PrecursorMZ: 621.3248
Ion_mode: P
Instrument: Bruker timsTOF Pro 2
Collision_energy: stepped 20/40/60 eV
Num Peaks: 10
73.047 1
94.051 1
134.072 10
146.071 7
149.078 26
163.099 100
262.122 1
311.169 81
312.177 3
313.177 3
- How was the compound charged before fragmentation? [2M+H]+
- exact_mass_neutral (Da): 310.1594
- What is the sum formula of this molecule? C18H19FN4
- Give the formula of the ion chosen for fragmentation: C36H39F2N8+
- Detected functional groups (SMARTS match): secondary amine, benzene ring, pyridine, aryl fluoride
- SMILES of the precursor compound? Fc1ccc2c(c1)CCCC2NCCc1nnc2ccccn12
